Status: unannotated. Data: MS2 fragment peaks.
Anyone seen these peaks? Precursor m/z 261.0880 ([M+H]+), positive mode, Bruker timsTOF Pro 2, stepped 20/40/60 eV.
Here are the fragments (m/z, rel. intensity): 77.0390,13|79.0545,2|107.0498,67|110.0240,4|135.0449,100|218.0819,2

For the [M+H]+ case the neutral comes to 261.0880 - 1.0073 = 260.0807 Da.
At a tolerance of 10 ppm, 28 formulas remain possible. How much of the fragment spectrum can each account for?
C10H13FN2O5 -0.5 ppm, 100%
C13H12N2O4 +3.9 ppm, 100%
C11H9FN6O -5.6 ppm, 99%
C8H13ClN6O2 +7.2 ppm, 100%
C7H13N6O3P +7.9 ppm, 100%
Tie-break: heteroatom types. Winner C13H12N2O4 (+3.9 ppm, RDBE 9); runner-up C10H13FN2O5 needs more element kinds.
Explained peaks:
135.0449 C8H7O2+, loss of C5H6N2O2
110.0240 C5H4NO2+, loss of C8H9NO2
107.0498 C7H7O+, loss of C6H6N2O3
77.0390 C6H5+, loss of C7H8N2O4; phenyl
Substructure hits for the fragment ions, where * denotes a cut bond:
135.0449 *Cc1ccc(C(=O)O)cc1
110.0240 *C(=O)c1ncoc1C
107.0498 *C(=O)c1ccc(*)cc1
77.0390 *c1ccc(*)cc1
Formula C13H12N2O4 - structure Cc1ocnc1C(=O)NCc1ccc(C(=O)O)cc1.
